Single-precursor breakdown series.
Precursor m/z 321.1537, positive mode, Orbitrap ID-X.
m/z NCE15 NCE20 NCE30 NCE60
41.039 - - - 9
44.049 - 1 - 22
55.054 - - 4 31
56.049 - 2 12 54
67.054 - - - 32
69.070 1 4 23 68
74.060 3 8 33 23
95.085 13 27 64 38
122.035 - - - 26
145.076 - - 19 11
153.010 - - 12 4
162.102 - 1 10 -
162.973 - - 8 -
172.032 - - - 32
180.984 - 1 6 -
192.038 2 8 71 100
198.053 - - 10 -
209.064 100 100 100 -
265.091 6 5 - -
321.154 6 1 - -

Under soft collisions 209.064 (C6H8F3N4O+) leads; under hard collisions 192.038 (C6H5F3N3O+) leads.
Q: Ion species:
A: [M+H]+
Q: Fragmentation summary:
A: 209.064 C6H8F3N4O+, 192.038 C6H5F3N3O+, 172.032 C6H4F2N3O+, 122.035 C5H4N3O+, 95.085 C7H11+, 74.060 C3H8NO+, 69.070 C5H9+, 67.054 C5H7+
Q: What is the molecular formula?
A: C13H19F3N4O2
Q: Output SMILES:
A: n1c(NC(=O)NC2CCOC(C)(C)C2)ccn1CC(F)(F)F
